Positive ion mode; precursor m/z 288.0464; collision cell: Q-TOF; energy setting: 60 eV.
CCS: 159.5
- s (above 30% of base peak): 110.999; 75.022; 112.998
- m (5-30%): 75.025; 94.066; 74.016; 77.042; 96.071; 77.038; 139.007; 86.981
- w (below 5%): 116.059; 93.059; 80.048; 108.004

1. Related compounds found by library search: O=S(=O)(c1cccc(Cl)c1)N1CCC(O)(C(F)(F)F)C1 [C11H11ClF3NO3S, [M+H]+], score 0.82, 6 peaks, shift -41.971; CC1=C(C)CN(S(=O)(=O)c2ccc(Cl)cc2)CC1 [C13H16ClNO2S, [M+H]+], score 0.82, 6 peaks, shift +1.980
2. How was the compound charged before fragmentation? [M+H]+
3. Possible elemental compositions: C9H15ClFNO4S (-1.1 ppm), C12H14ClNO3S (+2.9 ppm), C8H13ClF2N3O2P (-3.7 ppm), C8H12F3N3OS2 (+6.0 ppm), C7H14FN3O4S2 (-6.5 ppm); 48 CHNOPSFCl formulas within 10 ppm
4. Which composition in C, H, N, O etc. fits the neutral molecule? C12H14ClNO3S
5. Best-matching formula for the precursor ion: C12H15ClNO3S+
6. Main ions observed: 110.999 C6H4Cl+, 94.066 C6H8N+, 75.022 C6H3+
7. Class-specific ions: 77.038 = phenyl
8. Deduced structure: O=S(=O)(c1cccc(Cl)c1)N1CC(O)C2(CC2)C1
